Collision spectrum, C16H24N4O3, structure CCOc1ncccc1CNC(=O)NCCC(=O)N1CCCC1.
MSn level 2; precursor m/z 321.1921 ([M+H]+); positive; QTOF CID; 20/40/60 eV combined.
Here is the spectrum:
ms2 = [(72.0811, 315, "C4H10N+"), (78.0338, 30, "C5H4N+"), (80.0497, 166, "C5H6N+"), (92.0503, 84, "C6H6N+"), (98.0608, 308, "C5H8NO+"), (98.0971, 27, "C6H12N+"), (108.0451, 438, "C6H6NO+"), (114.0920, 71, "C6H12NO+"), (126.0921, 747, "C7H12NO+"), (136.0766, 524, "C8H10NO+"), (143.1188, 1000, "C7H15N2O+"), (153.1029, 244, "C8H13N2O+"), (169.0979, 944, "C8H13N2O2+"), (179.0824, 40, "C9H11N2O2+"), (250.1190, 68, "C12H16N3O3+"), (321.1932, 46, "C16H25N4O3+")]
Ion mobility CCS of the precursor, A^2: 180.0
